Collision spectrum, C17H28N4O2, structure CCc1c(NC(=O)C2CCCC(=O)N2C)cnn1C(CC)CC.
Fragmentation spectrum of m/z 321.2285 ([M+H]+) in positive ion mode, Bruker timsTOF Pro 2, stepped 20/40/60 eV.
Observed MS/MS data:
{112.0766 100 | 321.2289 56 | 251.1507 37 | 84.0813 16 | 95.0616 3}
